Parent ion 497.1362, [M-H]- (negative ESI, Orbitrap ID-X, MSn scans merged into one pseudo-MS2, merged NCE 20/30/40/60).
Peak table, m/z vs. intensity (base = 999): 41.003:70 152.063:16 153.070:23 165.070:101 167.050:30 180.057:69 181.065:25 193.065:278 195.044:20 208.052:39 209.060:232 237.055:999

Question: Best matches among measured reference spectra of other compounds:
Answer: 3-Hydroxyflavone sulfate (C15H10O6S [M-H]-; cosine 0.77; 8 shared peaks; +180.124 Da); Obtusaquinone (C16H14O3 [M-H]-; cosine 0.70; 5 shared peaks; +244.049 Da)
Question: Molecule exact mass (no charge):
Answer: 498.1427
Question: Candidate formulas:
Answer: C26H22ClF3N4O (+0.1 ppm), C19H30ClF2N4O3PS (+0.4 ppm), C18H32Cl2F3N2O4P (+1.2 ppm), C28H22N2O7 (+1.6 ppm), C20H25F2N6O3PS (+4.1 ppm); 223 CHNOPSFCl formulas within 5 ppm
Question: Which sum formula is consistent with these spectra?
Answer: C28H22N2O7
Question: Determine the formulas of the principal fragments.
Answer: 237.055 C15H9O3-, 209.060 C14H9O2-, 193.065 C14H9O-
Question: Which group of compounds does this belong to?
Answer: Neoflavonoids / Neoflavones
Question: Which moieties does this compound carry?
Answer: carboxylic acid, amide, phenol, benzene ring, indole
Question: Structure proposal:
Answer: O=C(COc1ccc2c(-c3ccccc3)cc(=O)oc2c1)NC(Cc1c[nH]c2ccc(O)cc12)C(=O)O
Question: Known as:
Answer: EiM07-29406
